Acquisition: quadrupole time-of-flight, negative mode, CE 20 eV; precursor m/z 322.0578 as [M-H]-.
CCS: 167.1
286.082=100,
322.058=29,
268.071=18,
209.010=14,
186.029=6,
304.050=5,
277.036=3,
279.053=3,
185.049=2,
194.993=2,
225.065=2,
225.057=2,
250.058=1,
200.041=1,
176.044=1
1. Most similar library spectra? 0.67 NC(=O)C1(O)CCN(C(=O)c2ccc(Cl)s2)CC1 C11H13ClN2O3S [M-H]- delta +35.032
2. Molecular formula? C12H13ClF3N3O2
3. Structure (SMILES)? FC(F)(F)c1cnc(N2CCCC(O)(C(N)=O)C2)c(Cl)c1
